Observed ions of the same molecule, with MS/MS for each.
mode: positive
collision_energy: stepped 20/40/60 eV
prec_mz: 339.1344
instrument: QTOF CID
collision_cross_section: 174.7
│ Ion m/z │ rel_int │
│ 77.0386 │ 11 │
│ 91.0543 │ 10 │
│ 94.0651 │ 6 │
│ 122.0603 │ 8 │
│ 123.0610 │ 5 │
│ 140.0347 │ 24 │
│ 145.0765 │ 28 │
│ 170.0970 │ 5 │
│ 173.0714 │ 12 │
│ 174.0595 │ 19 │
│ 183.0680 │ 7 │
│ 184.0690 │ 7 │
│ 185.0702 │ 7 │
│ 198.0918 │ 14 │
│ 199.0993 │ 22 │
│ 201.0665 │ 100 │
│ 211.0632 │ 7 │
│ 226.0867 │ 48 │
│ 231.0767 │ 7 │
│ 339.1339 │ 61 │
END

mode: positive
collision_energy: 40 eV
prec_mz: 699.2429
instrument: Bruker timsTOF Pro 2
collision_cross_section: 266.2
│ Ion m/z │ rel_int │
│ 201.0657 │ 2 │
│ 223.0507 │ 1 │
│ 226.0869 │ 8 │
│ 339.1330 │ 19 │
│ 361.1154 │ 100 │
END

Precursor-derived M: 338.1271 from 339.1344 as [M+H]+, 338.1268 from 699.2429 as [2M+Na]+.
{"formula": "C19H18N2O4", "fragments": "from the [M+H]+ precursor, 226.0867 C14H12NO2+; 201.0665 C11H9N2O2+; 199.0993 C13H13NO+; 198.0918 C13H12NO+; 140.0347 C6H6NO3+", "smiles": "COCc1cc(C(=O)N(C)c2ccccc2Oc2ccccc2)no1", "name": "5-(methoxymethyl)-N-methyl-N-(2-phenoxyphenyl)-1,2-oxazole-3-carboxamide"}
